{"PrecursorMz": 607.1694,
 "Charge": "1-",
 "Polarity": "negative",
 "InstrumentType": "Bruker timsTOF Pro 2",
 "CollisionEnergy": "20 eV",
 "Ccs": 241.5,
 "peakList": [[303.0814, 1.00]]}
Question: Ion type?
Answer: [2M-H]-
Question: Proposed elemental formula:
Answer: C15H16N2O3S
